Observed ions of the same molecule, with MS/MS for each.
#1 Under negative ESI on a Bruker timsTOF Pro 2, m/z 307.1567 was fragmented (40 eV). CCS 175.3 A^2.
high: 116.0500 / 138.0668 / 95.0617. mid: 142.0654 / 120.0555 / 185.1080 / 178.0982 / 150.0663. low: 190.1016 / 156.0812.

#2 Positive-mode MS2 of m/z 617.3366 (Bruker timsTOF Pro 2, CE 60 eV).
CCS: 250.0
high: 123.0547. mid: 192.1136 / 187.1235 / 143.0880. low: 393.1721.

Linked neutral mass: 308.1640 from 307.1567 as [M-H]-, 308.1647 from 617.3366 as [2M+H]+
Question: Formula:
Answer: C18H20N4O
Question: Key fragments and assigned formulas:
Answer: from the [M-H]- precursor, 142.0654 C10H8N-; 138.0668 C6H8N3O-; 120.0555 C6H6N3-; 116.0500 C8H6N-; 95.0617 C5H7N2-
Question: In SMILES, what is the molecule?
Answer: Cc1[nH]nc(C(=O)N2CCCC2C(C#N)c2ccccc2)c1C
